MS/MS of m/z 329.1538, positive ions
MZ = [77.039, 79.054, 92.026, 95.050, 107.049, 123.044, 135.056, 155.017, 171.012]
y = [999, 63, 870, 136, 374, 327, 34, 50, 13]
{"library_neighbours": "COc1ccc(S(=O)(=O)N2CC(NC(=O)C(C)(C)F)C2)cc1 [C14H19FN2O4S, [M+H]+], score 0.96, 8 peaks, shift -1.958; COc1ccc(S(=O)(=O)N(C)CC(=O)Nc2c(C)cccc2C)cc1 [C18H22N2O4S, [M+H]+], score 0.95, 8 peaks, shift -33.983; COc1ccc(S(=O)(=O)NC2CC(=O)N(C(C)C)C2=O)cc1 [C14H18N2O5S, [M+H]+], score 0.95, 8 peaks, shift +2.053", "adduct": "[M+H]+", "formula": "C15H24N2O4S", "smiles": "CCN(C)C(=O)C(NS(=O)(=O)c1ccc(OC)cc1)C(C)C", "instrument": "Bruker timsTOF Pro 2", "collision_energy": "60 eV", "ccs": "174.9"}
